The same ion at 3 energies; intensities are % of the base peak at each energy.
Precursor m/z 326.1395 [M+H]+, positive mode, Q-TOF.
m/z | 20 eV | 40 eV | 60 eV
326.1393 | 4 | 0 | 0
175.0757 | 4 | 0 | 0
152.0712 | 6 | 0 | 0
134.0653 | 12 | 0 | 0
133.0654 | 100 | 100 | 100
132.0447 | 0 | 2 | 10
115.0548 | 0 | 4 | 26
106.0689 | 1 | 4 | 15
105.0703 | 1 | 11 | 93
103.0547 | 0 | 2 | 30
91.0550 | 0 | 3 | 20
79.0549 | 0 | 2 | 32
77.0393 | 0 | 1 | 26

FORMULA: C19H19NO4
SMILES: O=C(O)Cc1ccccc1NC(=O)CC1OCCc2ccccc21
